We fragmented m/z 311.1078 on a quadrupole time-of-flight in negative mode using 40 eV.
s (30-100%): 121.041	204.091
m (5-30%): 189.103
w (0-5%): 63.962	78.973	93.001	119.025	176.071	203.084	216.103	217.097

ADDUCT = [M-H]-
FORMULA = C14H20N2O4S
SMILES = CCS(=O)(=O)Nc1ccc(NC(=O)C2CC2C)cc1OC
NAME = N-(4-ethanesulfonamido-3-methoxyphenyl)-2-methylcyclopropane-1-carboxamide
